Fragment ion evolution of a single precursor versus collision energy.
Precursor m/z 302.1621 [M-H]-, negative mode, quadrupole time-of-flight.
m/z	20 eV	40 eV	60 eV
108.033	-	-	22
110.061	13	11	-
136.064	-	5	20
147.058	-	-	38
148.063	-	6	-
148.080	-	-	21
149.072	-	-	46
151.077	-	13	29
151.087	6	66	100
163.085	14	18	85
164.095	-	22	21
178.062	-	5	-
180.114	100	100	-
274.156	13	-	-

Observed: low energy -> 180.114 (C9H14N3O-) base peak; high energy -> 151.087 (C8H11N2O-) base peak.
Provide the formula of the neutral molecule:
C15H21N5O2
SMILES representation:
CCc1n[nH]c(=O)c(CNC(=O)C2CCC3(C2)N=N3)c1CC
